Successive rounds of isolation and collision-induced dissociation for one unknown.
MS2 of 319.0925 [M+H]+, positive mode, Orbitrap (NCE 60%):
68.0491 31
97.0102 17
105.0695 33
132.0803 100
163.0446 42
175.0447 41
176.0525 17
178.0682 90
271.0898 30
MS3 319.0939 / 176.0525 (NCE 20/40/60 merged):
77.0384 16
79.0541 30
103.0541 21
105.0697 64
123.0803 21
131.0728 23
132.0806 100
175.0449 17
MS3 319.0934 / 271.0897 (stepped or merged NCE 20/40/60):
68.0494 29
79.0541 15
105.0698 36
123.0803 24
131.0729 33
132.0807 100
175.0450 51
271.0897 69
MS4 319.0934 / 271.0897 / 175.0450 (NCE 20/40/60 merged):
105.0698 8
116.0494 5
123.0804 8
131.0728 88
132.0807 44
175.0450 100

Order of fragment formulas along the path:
C16H19N2OS2+, minus CH4S gives C15H15N2OS+
- Anyone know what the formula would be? C16H18N2OS2
- Best-matching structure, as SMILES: CSc1nc2c(c(=O)n1-c1cc(C)cc(C)c1)SC(C)C2
